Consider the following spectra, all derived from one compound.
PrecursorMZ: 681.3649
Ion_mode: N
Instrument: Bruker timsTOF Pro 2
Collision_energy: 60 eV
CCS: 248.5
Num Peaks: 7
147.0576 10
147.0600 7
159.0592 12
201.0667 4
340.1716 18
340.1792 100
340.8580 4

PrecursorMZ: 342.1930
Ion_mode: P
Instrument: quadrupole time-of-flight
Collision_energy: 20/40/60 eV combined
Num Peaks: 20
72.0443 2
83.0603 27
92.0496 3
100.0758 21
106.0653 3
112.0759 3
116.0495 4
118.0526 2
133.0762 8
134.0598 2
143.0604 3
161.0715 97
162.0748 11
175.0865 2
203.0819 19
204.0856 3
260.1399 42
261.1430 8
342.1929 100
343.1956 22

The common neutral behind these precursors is 341.1861 from 681.3649 as [2M-H]-; 341.1857 from 342.1930 as [M+H]+.
{"formula": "C18H23N5O2", "fragments": "from the [M+H]+ precursor, 260.1399 C14H18N3O2+, 203.0819 C11H11N2O2+, 161.0715 C9H9N2O+, 100.0758 C5H10NO+, 83.0603 C4H7N2+", "smiles": "Cc1[nH]c(=O)c(C#N)c(C)c1CCC(=O)NCCCn1ccnc1C"}
